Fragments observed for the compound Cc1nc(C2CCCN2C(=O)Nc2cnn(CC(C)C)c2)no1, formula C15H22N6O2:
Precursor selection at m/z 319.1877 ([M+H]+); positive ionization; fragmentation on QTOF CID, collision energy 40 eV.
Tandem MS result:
strong (>30%): 70.0654 [C4H8N+] 110.0353 [C4H4N3O+] 166.0981 [C8H12N3O+]
medium (5-30%): 95.0605 [C5H7N2+] 137.0717 [C7H9N2O+] 138.0667 [C6H8N3O+]
weak (<5%): 68.0496 [C4H6N+] 78.0335 [C5H4N+] 97.0400 [C4H5N2O+] 180.0774 [C8H10N3O2+]
CCS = 181.9
